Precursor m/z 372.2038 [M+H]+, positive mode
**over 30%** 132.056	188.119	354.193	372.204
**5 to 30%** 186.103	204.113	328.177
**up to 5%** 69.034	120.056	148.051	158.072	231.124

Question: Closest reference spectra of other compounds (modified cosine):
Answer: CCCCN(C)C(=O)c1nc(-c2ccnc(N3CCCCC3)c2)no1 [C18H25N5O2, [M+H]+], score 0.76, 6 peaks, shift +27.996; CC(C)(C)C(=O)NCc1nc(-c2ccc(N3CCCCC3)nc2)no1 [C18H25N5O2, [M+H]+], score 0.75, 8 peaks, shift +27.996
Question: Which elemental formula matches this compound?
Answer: C19H25N5O3
Question: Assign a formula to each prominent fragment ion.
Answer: 354.193 C19H24N5O2+, 328.177 C17H22N5O2+, 148.051 C7H6N3O+
Question: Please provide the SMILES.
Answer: CC(O)C(NC(=O)C1CC1)c1nc(-c2ccnc(N3CCCCC3)c2)no1
Question: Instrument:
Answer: Bruker timsTOF Pro 2
Question: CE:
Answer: stepped 20/40/60 eV
Question: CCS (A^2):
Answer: 202.2
